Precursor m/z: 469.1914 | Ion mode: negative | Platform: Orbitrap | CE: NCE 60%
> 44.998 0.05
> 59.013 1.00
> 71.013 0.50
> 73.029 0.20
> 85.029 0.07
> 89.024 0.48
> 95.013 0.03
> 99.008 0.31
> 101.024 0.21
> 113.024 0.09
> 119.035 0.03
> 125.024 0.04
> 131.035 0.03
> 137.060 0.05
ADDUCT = [M+HCOO]-
CANDIDATE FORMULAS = C22H30ClFN2O3 (+0.7 ppm), C18H32O11 (-3.0 ppm), C12H30F2N6O6S (+3.9 ppm); 69 CHNOPSFCl formulas within 5 ppm
FORMULA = C18H32O11
PRECURSOR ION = C19H33O13-
FRAGMENTS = 89.024 C3H5O3-; 71.013 C3H3O2-; 59.013 C2H3O2-
SMILES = CC(=CCOC1OC(COC2OCC(O)(CO)C2O)C(O)C(O)C1O)C(C)(C)O
